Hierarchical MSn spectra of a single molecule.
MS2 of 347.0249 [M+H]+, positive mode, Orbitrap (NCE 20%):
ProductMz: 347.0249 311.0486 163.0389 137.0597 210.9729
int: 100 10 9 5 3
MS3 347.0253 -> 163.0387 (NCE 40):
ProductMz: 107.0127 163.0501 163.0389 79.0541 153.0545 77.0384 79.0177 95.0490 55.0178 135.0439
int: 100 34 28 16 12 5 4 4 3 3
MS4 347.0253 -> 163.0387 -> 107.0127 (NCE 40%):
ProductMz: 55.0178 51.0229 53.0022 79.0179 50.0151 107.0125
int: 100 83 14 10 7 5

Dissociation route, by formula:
C16H12ClN2O3S+ -(C7H5ClN2S)-> C9H7O3+ -(C3H4O)-> C6H3O2+
{"formula": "C16H11ClN2O3S", "smiles": "O=C(Nc1ccc(Cl)c2ncsc12)c1ccc2c(c1)OCCO2", "name": "N-(4-chloro-1,3-benzothiazol-7-yl)-2,3-dihydro-1,4-benzodioxine-6-carboxamide"}
